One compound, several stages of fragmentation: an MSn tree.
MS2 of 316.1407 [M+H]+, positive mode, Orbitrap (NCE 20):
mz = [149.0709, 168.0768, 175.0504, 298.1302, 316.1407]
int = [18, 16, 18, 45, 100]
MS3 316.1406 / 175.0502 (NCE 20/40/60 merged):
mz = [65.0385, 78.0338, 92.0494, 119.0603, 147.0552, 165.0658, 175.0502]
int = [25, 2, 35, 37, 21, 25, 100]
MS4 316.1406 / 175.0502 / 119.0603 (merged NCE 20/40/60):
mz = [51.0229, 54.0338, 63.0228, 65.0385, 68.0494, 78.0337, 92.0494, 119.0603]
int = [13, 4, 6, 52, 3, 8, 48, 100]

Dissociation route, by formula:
C15H18N5O3+, minus C6H11N3O gives C9H7N2O2+, minus C2O2 gives C7H7N2+
From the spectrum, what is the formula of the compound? C15H17N5O3
Resolved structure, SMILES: COCCn1ccc(NC(=O)c2ccc3c(c2)[nH]c(=O)n3C)n1
